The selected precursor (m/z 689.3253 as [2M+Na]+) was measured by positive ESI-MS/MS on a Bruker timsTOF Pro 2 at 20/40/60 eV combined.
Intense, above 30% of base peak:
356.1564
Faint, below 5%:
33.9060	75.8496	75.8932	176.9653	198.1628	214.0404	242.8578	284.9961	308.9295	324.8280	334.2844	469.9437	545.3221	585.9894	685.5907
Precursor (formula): C30H44F6N6NaO4+. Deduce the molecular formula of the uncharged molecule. C15H22F3N3O2. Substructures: tertiary amine; urea; pyrrolidine; furan; trifluoromethyl. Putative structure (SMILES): Cc1cc(C(C)NC(=O)NC2CCN(CC(F)(F)F)C2)c(C)o1.
